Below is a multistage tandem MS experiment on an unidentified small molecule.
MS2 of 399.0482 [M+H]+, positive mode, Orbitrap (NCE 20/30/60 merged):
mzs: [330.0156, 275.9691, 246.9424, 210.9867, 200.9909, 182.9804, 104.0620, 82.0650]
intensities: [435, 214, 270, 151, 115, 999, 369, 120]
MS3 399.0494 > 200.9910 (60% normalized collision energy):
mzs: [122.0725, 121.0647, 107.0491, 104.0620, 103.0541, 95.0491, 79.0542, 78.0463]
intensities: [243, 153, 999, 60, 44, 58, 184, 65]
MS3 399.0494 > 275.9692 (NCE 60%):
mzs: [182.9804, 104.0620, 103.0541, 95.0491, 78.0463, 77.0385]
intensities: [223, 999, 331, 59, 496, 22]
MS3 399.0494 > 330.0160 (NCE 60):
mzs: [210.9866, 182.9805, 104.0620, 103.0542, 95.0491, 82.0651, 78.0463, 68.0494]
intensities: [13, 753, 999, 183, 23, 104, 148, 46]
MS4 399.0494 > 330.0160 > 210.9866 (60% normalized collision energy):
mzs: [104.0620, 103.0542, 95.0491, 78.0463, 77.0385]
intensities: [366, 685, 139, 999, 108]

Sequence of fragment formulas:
C15H20BrN4O2S+ -(C6H9N3)-> C9H11BrNO2S+
C15H20BrN4O2S+ -(C2H3N3)-> C13H17BrNO2S+
Molecular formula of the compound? C15H19BrN4O2S
Structure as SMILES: Cc1cc(Br)cc(C)c1S(=O)(=O)N1CCCC(n2cncn2)C1
Identity: 1-(4-bromo-2,6-dimethylbenzenesulfonyl)-3-(1H-1,2,4-triazol-1-yl)piperidine
